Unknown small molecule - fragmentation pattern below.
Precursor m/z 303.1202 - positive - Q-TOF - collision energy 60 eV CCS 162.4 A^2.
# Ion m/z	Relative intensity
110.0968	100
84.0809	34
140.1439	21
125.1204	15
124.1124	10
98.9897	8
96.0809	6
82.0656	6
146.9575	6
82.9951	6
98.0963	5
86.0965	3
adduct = [M+H]+
precursor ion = C13H23N2O2S2+
formula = C13H22N2O2S2
rdbe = 4
smiles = CC(C)(CN1CCCCC1)NS(=O)(=O)c1cccs1
